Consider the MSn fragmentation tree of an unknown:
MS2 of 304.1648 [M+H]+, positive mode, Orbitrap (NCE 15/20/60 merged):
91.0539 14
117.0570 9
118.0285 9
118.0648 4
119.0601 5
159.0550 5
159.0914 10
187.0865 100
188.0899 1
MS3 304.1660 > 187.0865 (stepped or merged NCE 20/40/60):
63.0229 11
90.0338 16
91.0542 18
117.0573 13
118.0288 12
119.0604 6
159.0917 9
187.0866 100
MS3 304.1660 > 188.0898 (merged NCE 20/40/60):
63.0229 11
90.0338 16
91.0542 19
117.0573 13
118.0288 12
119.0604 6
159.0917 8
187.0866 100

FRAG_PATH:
C16H22N3O3+ -(C5H11NO2)-> C11H11N2O+
Determine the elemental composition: C16H21N3O3
Inferred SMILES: COC(=O)CCCNC(=O)c1ccc(N2CCC(C)=N2)cc1
